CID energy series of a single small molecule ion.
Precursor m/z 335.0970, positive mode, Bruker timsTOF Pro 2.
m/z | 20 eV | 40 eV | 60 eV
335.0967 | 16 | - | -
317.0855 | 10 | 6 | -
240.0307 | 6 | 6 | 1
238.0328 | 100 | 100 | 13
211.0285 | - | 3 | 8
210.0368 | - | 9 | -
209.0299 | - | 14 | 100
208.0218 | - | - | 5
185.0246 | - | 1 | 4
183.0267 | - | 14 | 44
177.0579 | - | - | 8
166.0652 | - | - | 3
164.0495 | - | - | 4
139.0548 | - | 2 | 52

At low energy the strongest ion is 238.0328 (C14H8NOS+), but at high energy 209.0299 (C13H7NS+) outgrows it.
1. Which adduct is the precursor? [M+H]+
2. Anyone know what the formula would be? C18H14N4OS
3. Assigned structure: Cn1ccc(NC(=O)c2ccccc2Sc2ccccc2C#N)n1
